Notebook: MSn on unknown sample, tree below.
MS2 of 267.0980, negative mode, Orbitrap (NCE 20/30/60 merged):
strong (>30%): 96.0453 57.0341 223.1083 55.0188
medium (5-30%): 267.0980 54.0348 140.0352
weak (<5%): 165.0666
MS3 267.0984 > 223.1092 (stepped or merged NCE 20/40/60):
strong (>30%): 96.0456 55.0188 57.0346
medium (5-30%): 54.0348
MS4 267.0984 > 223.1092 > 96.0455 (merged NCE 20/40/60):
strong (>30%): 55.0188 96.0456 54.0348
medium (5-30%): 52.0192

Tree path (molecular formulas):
C12H15N2O5- -(CO2)-> C11H15N2O3- -(C6H9NO2)-> C5H6NO-
ADDUCT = [M-H]-
FORMULA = C12H16N2O5
SMILES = n1c(C)oc(C(=O)N2CCOCC2CC(=O)O)c1C
